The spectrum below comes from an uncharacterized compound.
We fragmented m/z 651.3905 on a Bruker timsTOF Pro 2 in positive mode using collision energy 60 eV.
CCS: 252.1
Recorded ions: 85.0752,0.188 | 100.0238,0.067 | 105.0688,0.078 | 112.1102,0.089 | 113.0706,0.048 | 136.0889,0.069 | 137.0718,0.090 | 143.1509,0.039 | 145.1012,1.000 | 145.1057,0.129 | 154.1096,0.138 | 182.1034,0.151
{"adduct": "[2M+H]+", "formula": "C18H23N5O", "smiles": "Cc1ccc2c(c1)C(n1cc(CN3CCNC(=O)C3)nn1)CCC2"}
